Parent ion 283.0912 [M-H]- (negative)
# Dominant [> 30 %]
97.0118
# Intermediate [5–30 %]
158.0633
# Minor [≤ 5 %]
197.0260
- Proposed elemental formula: C16H16N2OS
- Peak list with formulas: 97.0118 C5H5S-
- Structure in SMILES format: CC(C)(C#N)c1ccc(NC(=O)c2ccc(C)s2)cc1
- Which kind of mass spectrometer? Bruker timsTOF Pro 2
- CE: 60 eV
- CCS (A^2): 175.7
